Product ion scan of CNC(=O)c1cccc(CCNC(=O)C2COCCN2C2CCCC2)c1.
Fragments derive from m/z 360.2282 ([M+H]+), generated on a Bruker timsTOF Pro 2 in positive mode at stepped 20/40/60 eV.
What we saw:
LARGE: 86.061 [C4H8NO+],154.123 [C9H16NO+],360.229 [C20H30N3O3+]
MEDIUM: 179.118 [C10H15N2O+],292.166 [C15H22N3O3+]
SMALL: 133.065 [C9H9O+],148.076 [C9H10NO+],162.092 [C10H12NO+]
Ion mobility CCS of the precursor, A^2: 181.5
